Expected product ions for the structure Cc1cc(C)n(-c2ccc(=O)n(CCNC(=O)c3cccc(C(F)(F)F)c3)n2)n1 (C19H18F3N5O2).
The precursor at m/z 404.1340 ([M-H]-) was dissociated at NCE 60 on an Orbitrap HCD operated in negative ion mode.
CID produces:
65.003 | 4; 92.050 | 5; 95.061 | 4; 133.076 | 21; 148.051 | 7; 189.077 | 100; 189.107 | 2
